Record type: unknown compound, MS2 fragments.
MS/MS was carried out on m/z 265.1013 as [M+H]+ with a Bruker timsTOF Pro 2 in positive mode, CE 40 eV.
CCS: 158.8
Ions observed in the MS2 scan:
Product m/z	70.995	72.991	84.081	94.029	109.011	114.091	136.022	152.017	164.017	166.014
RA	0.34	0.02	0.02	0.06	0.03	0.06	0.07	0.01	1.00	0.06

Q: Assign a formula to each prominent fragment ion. 164.017 C8H6NOS+; 136.022 C7H6NS+; 114.091 C6H12NO+. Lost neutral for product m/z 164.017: C5H11NO. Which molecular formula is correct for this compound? C13H16N2O2S. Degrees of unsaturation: 7. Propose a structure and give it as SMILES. OC1CCCN(Cc2csc(-c3ccco3)n2)C1. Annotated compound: 1-{[2-(furan-2-yl)-1,3-thiazol-4-yl]methyl}piperidin-3-ol.
